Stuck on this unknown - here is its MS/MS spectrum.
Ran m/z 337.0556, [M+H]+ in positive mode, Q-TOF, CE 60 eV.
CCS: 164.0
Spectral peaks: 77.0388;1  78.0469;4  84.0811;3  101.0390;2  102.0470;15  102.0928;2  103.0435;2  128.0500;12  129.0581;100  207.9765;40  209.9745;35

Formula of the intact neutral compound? C15H17BrN2O2
SMILES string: O=C(Cc1c[nH]c2cccc(Br)c12)N(CCO)C1CC1
